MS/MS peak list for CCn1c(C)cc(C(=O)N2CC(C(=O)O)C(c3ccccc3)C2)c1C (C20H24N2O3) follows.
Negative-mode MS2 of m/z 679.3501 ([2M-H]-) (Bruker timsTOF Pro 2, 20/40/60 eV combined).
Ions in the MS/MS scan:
339.172   100 "C20H23N2O3-" | 117.071   15 "C9H9-"
CCS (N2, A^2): 261.6
